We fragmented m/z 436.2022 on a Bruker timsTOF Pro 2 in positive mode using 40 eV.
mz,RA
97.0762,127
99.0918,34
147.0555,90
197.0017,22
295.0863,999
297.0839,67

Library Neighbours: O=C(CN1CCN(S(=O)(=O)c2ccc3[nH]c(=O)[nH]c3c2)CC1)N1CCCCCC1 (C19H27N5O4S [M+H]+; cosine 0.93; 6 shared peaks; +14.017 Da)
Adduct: [M+H]+
Neutral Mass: 435.1940
Candidate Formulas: C20H29N5O4S (+2.1 ppm), C15H36Cl2N5O3P (+3.8 ppm), C13H32ClFN7O4P (+5.4 ppm), C14H34ClN5O6S (+7.1 ppm), C15H34ClN3O9 (-7.9 ppm); 141 CHNOPSFCl formulas within 10 ppm
Formula: C20H29N5O4S
Fragments: 99.0918 C5H11N2+, 97.0762 C5H9N2+
Rdbe: 9
Groups: amide; tertiary amine; sulfonamide; benzene ring; piperidine; piperazine; imidazole
Smiles: CC1CC(C)CN(C(=O)CN2CCN(S(=O)(=O)c3ccc4[nH]c(=O)[nH]c4c3)CC2)C1
